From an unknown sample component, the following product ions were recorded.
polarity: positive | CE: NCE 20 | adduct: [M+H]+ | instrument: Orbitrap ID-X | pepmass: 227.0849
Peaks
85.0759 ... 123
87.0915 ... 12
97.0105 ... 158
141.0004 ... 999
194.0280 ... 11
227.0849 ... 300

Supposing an [M+H]+ ion, M works out to 227.0849 - 1.0073 = 226.0776 Da.
5 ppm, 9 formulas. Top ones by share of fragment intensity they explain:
C10H14N2O2S +0.1 ppm, 99%
C5H15ClN6S +3.9 ppm, 10%
C7H12F2N2O4 +4.9 ppm, 10%
C7H15FN2O3S -4.9 ppm, 11%
Selected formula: C10H14N2O2S (error +0.1 ppm, RDBE 5).
Sub-formulas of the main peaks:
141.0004 C6H5O2S+, loss of C4H10N2
97.0105 C5H5S+, loss of C5H10N2O2
85.0759 C4H9N2+, loss of C6H6O2S
Possible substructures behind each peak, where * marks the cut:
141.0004 *Cc1ccc(C(=O)O)s1
97.0105 *Cc1ccc(*)s1
85.0759 *N1CCNCC1
This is 5-(piperazin-1-ylmethyl)thiophene-2-carboxylic acid (C10H14N2O2S): s1c(CN2CCNCC2)ccc1C(=O)O
Caveat: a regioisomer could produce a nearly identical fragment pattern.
